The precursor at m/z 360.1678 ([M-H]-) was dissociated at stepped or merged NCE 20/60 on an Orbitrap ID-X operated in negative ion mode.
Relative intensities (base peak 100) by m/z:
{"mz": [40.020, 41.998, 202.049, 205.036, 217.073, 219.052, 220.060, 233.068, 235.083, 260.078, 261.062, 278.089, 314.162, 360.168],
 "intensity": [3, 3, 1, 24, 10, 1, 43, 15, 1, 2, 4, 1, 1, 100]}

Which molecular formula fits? C17H23N5O4
Can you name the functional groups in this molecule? amide; pyrimidine
Give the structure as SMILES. Cn1c(=O)c2nc(CCC(=O)NC3CCCCC3)c(=O)[nH]c2n(C)c1=O
